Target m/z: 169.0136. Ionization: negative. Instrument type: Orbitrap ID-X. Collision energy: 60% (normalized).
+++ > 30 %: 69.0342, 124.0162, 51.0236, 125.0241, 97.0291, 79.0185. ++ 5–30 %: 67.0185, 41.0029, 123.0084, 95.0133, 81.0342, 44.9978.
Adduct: [M-H]-
Formula: C7H6O5
Smiles: O=C(O)c1cc(O)c(O)c(O)c1
Name: Gallic acid
